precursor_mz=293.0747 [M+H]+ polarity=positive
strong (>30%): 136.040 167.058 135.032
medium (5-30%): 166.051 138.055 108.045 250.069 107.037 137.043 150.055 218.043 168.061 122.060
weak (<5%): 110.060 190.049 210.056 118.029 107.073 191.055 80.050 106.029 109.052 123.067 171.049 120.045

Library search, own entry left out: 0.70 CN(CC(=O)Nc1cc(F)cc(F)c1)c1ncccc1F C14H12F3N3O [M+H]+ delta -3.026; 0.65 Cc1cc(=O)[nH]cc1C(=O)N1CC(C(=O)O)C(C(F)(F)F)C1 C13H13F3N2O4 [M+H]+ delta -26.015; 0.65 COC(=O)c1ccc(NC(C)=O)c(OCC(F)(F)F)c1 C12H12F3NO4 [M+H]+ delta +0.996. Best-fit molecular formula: C11H11F3N2O4. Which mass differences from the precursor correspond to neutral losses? CHNO (isocyanic acid) to 250.069. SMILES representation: COC(=O)c1ccc(NC(N)=O)c(OCC(F)(F)F)c1. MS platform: Bruker timsTOF Pro 2. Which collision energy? 40 eV. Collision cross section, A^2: 162.7.
